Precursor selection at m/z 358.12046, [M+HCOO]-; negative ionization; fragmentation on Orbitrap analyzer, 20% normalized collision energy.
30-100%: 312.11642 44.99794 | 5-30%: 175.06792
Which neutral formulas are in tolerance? C17H16FN3O2 (-1.3 ppm), C12H16F5N3O (+2.9 ppm), C12H19N5O3S (+4.5 ppm); 21 CHNOPSFCl formulas within 5 ppm. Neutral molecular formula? C17H16FN3O2. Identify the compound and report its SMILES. Cn1nc(-c2ccc(F)cc2)cc1C(=O)NCCc1ccoc1.
